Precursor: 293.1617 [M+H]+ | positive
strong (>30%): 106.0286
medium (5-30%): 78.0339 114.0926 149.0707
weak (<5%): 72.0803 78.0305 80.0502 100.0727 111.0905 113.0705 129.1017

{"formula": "C14H20N4O3", "fragments": "149.0707 C8H9N2O+; 129.1017 C6H13N2O+; 114.0926 C6H12NO+; 106.0286 C6H4NO+; 78.0339 C5H4N+", "smiles": "CN1CCOC(CN(CC(N)=O)Cc2ccc(C#N)o2)C1", "instrument": "Bruker timsTOF Pro 2", "collision_energy": "40 eV", "ccs": "161.9"}
